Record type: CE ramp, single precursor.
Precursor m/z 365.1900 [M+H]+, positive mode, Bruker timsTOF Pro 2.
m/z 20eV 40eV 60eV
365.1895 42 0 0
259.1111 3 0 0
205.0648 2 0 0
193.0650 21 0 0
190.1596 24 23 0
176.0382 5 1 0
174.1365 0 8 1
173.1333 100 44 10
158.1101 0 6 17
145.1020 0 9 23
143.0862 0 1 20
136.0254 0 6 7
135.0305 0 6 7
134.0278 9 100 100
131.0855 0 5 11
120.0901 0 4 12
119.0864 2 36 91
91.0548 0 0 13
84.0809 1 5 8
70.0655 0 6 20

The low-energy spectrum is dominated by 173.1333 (C13H17+), the high-energy spectrum by 134.0278 (C4H8NO2S+).
fragments: 190.1596 C13H20N+; 173.1333 C13H17+; 158.1101 C12H14+; 145.1020 C11H13+; 143.0862 C11H11+; 134.0278 C4H8NO2S+; 131.0855 C10H11+; 119.0864 C9H11+
formula: C19H28N2O3S
smiles: Cc1cccc(C2CCCCN2C(=O)CCN2CCCS2(=O)=O)c1C
name: 2-{3-[2-(2,3-dimethylphenyl)piperidin-1-yl]-3-oxopropyl}-1lambda6,2-thiazolidine-1,1-dione
